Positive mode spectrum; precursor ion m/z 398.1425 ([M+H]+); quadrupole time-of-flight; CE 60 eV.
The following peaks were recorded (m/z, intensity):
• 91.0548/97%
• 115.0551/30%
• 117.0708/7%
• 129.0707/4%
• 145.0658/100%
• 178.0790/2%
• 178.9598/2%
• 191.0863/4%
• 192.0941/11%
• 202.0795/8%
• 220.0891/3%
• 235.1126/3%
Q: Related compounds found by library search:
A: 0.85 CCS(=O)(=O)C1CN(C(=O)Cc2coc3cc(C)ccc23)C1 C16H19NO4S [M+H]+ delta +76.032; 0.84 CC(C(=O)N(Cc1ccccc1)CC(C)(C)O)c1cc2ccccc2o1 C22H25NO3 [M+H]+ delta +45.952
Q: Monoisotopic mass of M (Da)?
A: 397.1348
Q: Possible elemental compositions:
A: C22H23NO4S (+1.1 ppm), C9H26Cl2FN9OS (+2.5 ppm), C19H22ClF2N3O2 (-4.1 ppm), C20H26ClFNO2P (-5.4 ppm), C17H21F2N5O2S (-8.0 ppm); 127 CHNOPSFCl formulas within 10 ppm
Q: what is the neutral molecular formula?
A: C22H23NO4S
Q: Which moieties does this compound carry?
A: amide; sulfone; benzene ring; furan
Q: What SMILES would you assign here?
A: Cc1ccc2occ(CC(=O)N(Cc3ccccc3)C3CCS(=O)(=O)C3)c2c1
